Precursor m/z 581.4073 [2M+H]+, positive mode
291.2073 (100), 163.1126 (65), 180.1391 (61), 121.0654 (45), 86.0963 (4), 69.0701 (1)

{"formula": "C17H26N2O2", "smiles": "CCCOc1cccc(CCNC(=O)NC2CC(C)C2)c1", "instrument": "Bruker timsTOF Pro 2", "collision_energy": "stepped 20/40/60 eV", "ccs": "253.3"}
